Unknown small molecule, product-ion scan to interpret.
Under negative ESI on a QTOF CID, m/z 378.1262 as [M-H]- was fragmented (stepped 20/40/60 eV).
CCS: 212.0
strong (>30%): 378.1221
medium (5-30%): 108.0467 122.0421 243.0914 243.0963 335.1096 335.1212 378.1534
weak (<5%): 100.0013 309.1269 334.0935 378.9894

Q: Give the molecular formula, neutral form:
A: C21H18FN3O3
Q: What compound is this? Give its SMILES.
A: Cc1cc(=O)[nH]cc1C(=O)Nc1ccc(C(=O)NCc2ccc(F)cc2)cc1
Q: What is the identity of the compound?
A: N-(4-{[(4-fluorophenyl)methyl]carbamoyl}phenyl)-4-methyl-6-oxo-1,6-dihydropyridine-3-carboxamide
